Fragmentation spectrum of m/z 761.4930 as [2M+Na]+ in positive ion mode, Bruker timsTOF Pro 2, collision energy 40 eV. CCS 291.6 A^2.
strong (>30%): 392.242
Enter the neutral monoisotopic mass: 369.2529
Neutral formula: C21H31N5O
Deduce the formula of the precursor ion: C42H62N10NaO2+
Fragment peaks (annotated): 392.242 C21H31N5NaO+
How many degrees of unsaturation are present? 9
